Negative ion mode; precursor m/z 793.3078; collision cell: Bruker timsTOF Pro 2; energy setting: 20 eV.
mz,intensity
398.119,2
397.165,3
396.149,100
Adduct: [2M-H]-
Neutral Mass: 397.1572
Formula: C20H23N5O2S
Precursor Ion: C40H45N10O4S2-
